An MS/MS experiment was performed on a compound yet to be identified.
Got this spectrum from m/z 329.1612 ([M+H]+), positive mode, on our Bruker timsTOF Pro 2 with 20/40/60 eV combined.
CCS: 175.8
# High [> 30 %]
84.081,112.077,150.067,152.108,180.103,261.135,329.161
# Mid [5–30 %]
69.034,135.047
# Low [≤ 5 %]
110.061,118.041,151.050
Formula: C17H20N4O3
Groups: amide, methoxy, pyridine, piperidine
Name: 5-[5-(1-cyclopropanecarbonylpiperidin-3-yl)-1,2,4-oxadiazol-3-yl]-2-methoxypyridine
Smiles: COc1ccc(-c2noc(C3CCCN(C(=O)C4CC4)C3)n2)cn1
